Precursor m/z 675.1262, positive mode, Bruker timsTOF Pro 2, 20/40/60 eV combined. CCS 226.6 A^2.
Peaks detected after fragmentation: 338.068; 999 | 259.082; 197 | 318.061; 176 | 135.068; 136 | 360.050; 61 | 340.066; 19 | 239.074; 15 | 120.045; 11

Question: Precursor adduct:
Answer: [2M+H]+
Question: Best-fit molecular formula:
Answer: C13H14F3NO4S
Question: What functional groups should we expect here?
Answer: amide, sulfone, benzene ring, trifluoromethyl
Question: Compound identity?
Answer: 4,4,4-trifluoro-1-(6-methanesulfonyl-3,4-dihydro-2H-1,4-benzoxazin-4-yl)butan-1-one
Question: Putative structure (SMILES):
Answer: c1cc(S(C)(=O)=O)cc2c1OCCN2C(=O)CCC(F)(F)F
